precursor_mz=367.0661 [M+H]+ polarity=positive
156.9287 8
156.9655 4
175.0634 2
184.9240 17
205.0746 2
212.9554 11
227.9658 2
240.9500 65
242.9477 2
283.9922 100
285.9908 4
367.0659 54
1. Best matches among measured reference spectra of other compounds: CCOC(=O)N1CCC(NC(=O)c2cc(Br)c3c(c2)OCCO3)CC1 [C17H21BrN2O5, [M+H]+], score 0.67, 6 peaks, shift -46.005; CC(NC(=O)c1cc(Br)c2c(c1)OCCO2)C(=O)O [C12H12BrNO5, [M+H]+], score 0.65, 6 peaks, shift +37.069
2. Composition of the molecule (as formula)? C16H19BrN2O3
3. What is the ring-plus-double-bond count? 8
4. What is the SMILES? O=C(NCCN1CC=CCC1)c1cc(Br)c2c(c1)OCCO2
5. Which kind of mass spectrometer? Bruker timsTOF Pro 2
6. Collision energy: 20/40/60 eV combined
7. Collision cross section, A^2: 181.0
